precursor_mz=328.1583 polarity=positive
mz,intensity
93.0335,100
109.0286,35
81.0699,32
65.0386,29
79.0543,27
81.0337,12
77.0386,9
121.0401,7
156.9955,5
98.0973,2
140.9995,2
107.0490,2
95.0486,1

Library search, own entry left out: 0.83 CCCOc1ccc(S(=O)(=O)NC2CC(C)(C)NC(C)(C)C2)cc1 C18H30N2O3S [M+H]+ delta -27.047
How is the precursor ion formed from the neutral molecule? [M+H]+
Computed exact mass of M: 327.1504
Formulas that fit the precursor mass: C16H25NO4S (+1.8 ppm), C12H25NO9 (-5.8 ppm), C12H27ClN3O3P (+9.7 ppm); 35 CHNOPSFCl formulas within 10 ppm
Formula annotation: C16H25NO4S
Formula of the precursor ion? C16H26NO4S+
Which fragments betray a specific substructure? 77.0386 = phenyl
Groups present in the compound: alcohol; sulfonamide; benzene ring
SMILES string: CC(C)COc1ccc(S(=O)(=O)NC2CCC(CO)C2)cc1
Instrument: Bruker timsTOF Pro 2
Energy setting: 60 eV
Collision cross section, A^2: 181.5
